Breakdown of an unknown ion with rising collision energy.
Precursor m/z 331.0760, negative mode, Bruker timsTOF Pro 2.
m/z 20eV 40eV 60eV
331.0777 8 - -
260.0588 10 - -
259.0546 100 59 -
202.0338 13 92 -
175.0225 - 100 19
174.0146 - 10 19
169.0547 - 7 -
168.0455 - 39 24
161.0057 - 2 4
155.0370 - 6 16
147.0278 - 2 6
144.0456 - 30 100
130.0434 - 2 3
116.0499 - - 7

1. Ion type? [M-H]-
2. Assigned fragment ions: 259.0546 C13H11N2O2S-, 202.0338 C11H8NOS-
3. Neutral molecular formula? C16H16N2O4S
4. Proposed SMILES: CNC(=O)c1cnc(C=Cc2cccc(OC(C)C(=O)O)c2)s1
5. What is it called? 2-(3-{2-[5-(methylcarbamoyl)-1,3-thiazol-2-yl]ethenyl}phenoxy)propanoic acid
